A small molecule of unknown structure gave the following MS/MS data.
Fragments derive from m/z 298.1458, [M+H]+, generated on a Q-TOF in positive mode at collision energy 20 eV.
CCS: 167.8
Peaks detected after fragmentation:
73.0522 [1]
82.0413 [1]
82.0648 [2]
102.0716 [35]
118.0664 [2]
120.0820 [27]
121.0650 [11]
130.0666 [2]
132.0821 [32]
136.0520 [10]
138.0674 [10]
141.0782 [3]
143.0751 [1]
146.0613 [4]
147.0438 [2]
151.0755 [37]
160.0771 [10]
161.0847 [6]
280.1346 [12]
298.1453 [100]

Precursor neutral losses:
H2O (water) to 280.1346
Based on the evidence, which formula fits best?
C15H20FNO4
Connectivity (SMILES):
COc1cc(C)ccc1OCC(=O)N1CC(F)CC1CO
Structure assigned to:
1-[(2S,4S)-4-fluoro-2-(hydroxymethyl)pyrrolidin-1-yl]-2-(2-methoxy-4-methylphenoxy)ethan-1-one
